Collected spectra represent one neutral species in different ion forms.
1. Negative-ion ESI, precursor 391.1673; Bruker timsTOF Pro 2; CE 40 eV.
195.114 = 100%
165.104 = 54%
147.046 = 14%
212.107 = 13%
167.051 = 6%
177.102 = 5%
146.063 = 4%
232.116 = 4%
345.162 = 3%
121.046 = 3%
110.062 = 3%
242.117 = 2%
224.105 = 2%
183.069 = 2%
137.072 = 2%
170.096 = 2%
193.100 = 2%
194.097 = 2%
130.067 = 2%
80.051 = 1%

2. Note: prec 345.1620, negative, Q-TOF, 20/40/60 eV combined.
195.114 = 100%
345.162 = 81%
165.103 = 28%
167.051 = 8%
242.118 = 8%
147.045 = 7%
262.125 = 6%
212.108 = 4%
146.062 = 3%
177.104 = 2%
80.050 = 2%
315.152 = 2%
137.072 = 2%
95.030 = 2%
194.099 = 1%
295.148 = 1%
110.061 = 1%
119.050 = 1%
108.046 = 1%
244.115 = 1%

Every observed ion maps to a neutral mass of 346.1691 from 391.1673 as [M+HCOO]-; 346.1693 from 345.1620 as [M-H]-.
formula: C19H23FN2O3
fragments: from the [M+HCOO]- precursor, 232.116 C14H15FNO-; 212.107 C14H14NO-; 195.114 C10H15N2O2-; 177.102 C10H13N2O-; 147.046 C9H7O2-
smiles: O=C(NC1CC1)C1CC2OCCC2N1C(=O)CCc1ccccc1F
